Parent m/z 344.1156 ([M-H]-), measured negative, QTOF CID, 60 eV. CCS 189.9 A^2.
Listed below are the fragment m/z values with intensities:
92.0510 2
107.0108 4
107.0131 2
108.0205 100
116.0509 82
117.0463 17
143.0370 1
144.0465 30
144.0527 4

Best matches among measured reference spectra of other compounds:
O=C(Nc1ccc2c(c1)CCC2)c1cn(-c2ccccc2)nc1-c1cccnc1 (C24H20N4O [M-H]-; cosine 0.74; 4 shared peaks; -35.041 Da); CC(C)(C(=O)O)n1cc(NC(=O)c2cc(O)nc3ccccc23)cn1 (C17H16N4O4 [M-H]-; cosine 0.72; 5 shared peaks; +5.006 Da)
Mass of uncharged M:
345.1226
Possible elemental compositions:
C19H15N5O2 (+0.9 ppm), C13H22F3NO4S (+2.1 ppm), C16H19N5O2S (-8.9 ppm); 65 CHNOPSFCl formulas within 10 ppm
Formula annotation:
C19H15N5O2
MS2 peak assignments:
144.0465 C9H6NO-; 116.0509 C8H6N-; 108.0205 C4H2N3O-
What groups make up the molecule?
amide; benzene ring; pyridine; pyrazole
Structure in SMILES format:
c1(NC(=O)c2cc(O)nc3ccccc23)cnn(Cc2ccncc2)c1
